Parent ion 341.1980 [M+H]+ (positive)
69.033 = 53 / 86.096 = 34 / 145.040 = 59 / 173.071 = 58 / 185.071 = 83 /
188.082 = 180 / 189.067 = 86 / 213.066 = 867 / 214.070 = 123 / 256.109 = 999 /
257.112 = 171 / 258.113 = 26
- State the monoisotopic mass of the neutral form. 340.1899
- Predicted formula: C19H24N4O2
- Fragment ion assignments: 256.109 C14H14N3O2+, 213.066 C12H9N2O2+, 188.082 C10H10N3O+, 185.071 C11H9N2O+, 145.040 C8H5N2O+
- Key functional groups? amide; tertiary amine; benzene ring
- What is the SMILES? CCN(CCNC(=O)c1cccc(-c2noc(C3CC3)n2)c1)C1CC1
- Which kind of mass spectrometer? Bruker timsTOF Pro 2
- Which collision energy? 40 eV
- Collision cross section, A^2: 192.4
